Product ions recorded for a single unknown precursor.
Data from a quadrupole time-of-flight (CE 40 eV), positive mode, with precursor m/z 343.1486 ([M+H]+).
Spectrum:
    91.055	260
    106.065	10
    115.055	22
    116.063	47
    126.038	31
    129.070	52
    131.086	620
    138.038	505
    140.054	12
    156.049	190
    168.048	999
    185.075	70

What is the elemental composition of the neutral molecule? C19H22N2O2S. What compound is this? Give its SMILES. C=CCC(C(=O)NCCc1nc2c(s1)COCC2)c1ccccc1.
